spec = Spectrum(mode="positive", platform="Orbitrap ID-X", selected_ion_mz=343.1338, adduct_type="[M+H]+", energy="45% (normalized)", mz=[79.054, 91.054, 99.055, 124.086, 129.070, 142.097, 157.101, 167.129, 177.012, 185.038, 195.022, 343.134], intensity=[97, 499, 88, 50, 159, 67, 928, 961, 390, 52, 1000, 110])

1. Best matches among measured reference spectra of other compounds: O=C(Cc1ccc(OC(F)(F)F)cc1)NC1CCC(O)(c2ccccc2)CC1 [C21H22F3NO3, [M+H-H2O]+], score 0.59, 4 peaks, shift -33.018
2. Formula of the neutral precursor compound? C16H18N6OS
3. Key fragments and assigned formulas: 177.012 C8H5N2OS+; 167.129 C8H15N4+
4. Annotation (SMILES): c12nnc(C(C)C)n1CCN(C(=O)c1cc(-c3cccs3)[nH]n1)C2
5. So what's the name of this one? 5-[3-(PROPAN-2-YL)-5H,6H,7H,8H-[1,2,4]TRIAZOLO[4,3-A]PYRAZINE-7-CARBONYL]-3-(THIOPHEN-2-YL)-1H-PYRAZOLE
